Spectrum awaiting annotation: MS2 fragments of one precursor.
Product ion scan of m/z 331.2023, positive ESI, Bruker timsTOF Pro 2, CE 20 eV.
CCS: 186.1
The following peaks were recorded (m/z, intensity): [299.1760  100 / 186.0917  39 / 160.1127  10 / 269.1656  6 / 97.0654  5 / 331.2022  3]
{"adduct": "[M+H]+", "formula": "C19H26N2O3", "smiles": "C(=O)(NCC1(OC)CCOCC1)N1CCC=C(c2ccccc2)C1"}
